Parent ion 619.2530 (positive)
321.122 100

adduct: [2M+Na]+
formula: C17H18N2O3
instrument: Bruker timsTOF Pro 2
collision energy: 20 eV
ccs: 237.8
